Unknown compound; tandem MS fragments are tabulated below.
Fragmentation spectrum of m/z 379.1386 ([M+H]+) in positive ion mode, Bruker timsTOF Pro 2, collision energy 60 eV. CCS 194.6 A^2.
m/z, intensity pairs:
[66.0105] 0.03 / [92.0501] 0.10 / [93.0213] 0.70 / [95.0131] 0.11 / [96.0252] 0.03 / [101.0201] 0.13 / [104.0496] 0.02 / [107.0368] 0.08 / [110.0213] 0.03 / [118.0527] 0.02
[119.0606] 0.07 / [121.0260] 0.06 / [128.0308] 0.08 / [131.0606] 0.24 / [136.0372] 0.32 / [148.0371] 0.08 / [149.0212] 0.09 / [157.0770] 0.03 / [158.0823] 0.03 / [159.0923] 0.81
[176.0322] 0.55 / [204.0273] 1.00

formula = C18H17F3N4O2
groups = amide; benzene ring; pyridine; imidazole; trifluoromethyl
smiles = C(=O)(NCCCc1nc2ccccc2[nH]1)c1ccc(OCC(F)(F)F)nc1
